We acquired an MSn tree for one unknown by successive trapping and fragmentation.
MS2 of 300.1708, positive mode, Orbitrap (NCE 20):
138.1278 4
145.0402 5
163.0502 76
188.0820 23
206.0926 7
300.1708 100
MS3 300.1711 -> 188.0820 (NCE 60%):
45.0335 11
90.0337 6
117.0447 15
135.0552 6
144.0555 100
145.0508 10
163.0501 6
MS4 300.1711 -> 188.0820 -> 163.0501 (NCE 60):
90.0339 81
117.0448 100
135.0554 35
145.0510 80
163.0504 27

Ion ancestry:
C17H22N3O2+ -(C7H12O)-> C10H10N3O+
Adduct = [M+H]+
Formula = C17H21N3O2
Smiles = O=C(c1cccc2[nH]cnc12)N1CCOCC2(CCCC2)C1
